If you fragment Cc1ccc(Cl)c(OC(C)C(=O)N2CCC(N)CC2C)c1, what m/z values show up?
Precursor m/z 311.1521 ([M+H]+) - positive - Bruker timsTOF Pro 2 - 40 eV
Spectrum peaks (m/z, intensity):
strong (>30%): 98.0968 [C6H12N+] 169.0424 [C9H10ClO+]
medium (5-30%): 82.0657 [C5H8N+] 84.0813 [C5H10N+] 96.0812 [C6H10N+] 97.0890 [C6H11N+] 105.0704 [C8H9+] 113.1078 [C6H13N2+] 125.0162 [C7H6Cl+] 133.0658 [C9H9O+] 134.0740 141.0473 [C8H10Cl+]
weak (<5%): 77.0389 [C6H5+] 89.0390 [C7H5+] 151.0325 [C9H8Cl+] 153.0231
CCS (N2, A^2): 171.5
